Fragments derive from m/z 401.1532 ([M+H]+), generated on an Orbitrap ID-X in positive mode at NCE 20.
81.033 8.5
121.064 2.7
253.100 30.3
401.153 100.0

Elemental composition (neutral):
C21H24N2O4S
Can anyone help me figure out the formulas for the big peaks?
253.100 C12H17N2O2S+; 81.033 C5H5O+
Structural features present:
amide; methoxy; sulfonamide; benzene ring; piperidine; pyrrolidine
Structure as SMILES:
COc1cccc(CC(=O)N2CC3CC2CC3NS(=O)(=O)c2ccccc2)c1
